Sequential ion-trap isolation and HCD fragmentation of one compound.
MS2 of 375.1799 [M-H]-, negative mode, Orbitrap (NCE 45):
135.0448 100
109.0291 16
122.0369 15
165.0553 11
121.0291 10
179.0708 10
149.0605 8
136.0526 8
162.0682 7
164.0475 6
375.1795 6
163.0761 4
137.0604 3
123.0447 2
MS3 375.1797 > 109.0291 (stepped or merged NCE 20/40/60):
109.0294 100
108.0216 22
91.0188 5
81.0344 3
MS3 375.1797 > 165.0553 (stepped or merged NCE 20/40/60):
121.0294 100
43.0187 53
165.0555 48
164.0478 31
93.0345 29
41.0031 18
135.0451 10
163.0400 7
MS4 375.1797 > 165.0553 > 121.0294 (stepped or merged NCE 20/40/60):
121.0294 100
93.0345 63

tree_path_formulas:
C21H27O6- -(C15H22O4)-> C6H5O2-
C21H27O6- -(C12H18O3)-> C9H9O3- -(C2H4O)-> C7H5O2-
Formula: C21H28O6
Name: 1,7-bis(4-hydroxy-3-methoxyphenyl)heptane-3,5-diol
Smiles: COc1cc(CCC(O)CC(O)CCc2ccc(O)c(OC)c2)ccc1O
Main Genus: Zingiber
